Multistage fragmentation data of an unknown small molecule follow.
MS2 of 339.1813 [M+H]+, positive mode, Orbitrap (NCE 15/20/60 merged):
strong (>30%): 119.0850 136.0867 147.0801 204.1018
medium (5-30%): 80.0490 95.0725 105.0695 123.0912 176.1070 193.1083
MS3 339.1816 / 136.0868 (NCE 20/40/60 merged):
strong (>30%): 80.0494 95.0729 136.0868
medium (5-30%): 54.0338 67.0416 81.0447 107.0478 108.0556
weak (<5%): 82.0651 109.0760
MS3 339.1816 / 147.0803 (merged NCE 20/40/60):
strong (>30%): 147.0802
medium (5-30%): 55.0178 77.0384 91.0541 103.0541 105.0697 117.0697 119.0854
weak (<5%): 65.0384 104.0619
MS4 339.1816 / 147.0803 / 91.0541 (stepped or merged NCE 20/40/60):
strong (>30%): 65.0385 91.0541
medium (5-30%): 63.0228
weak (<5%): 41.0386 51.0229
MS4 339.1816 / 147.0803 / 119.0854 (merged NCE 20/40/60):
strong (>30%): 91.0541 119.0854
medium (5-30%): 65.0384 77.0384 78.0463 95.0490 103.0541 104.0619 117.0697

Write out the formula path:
C19H23N4O2+, minus C12H13NO2 gives C7H10N3+
C19H23N4O2+, minus C9H12N4O gives C10H11O+, minus C3H4O gives C7H7+
C19H23N4O2+, minus C9H12N4O gives C10H11O+, minus CO gives C9H11+
Q: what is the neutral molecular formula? C19H22N4O2. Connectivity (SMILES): CCn1cccc1-c1noc(CNC(=O)CCc2cccc(C)c2)n1. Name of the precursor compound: N-((3-(1-ethyl-1H-pyrrol-2-yl)-1,2,4-oxadiazol-5-yl)methyl)-3-(m-tolyl)propanamide.
